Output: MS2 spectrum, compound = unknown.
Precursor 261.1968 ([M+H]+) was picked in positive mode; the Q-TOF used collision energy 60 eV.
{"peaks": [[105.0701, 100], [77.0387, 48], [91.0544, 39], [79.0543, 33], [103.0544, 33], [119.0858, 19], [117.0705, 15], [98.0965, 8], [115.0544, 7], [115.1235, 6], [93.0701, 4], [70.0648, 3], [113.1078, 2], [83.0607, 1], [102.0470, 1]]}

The [M+H]+ assignment implies a neutral mass of 261.1968 - 1.0073 = 260.1895 Da.
Considering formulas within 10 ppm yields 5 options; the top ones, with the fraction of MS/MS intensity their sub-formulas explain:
C13H25FN2O2 -1.9 ppm, 6%
C16H24N2O +2.5 ppm, 100%
C9H21FN8 +8.5 ppm, 18%
Top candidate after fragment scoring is C16H24N2O at +2.5 ppm with RDBE 6.
Sub-formulas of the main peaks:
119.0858 C9H11+, loss of C7H14N2O
117.0705 C9H9+, loss of C7H16N2O
115.0544 C9H7+, loss of C7H18N2O
105.0701 C8H9+, loss of C8H16N2O
103.0544 C8H7+, loss of C8H18N2O
98.0965 C6H12N+, loss of C10H13NO
91.0544 C7H7+, loss of C9H18N2O; benzyl/tropylium
79.0543 C6H7+, loss of C10H18N2O
77.0387 C6H5+, loss of C10H20N2O; phenyl
Portions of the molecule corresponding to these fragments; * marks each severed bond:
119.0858 *CCc1ccccc1C
117.0705 *CCc1ccccc1C
105.0701 *Cc1ccccc1C
103.0544 *Cc1ccccc1C
Answer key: 1-(3,5-dimethylpiperazin-1-yl)-3-(2-methylphenyl)propan-1-one (C16H24N2O); SMILES Cc1ccccc1CCC(=O)N1CC(C)NC(C)C1
A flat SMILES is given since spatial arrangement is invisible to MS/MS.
